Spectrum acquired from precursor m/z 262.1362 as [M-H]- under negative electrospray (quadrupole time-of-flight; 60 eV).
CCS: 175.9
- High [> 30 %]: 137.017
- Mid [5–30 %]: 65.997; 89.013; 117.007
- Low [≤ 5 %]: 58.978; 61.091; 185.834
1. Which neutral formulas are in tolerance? C14H18FN3O (+0.3 ppm), C7H15F2N9 (+6.2 ppm), C13H23ClFNO (-6.6 ppm); 10 CHNOPSFCl formulas within 10 ppm
2. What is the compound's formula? C14H18FN3O
3. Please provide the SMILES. O=C(Nc1ccc(F)nc1)N1CC2(CCCCC2)C1
